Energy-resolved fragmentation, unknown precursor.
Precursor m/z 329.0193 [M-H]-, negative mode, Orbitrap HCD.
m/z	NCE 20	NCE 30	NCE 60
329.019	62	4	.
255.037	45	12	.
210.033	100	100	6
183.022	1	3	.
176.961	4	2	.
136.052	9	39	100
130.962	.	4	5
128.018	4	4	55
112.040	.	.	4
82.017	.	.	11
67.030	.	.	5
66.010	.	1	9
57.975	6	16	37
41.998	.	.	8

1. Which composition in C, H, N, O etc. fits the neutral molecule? C11H14N4O2S3
2. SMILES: CCSc1nnc(NC(=O)CSc2nc(C)c(C)o2)s1
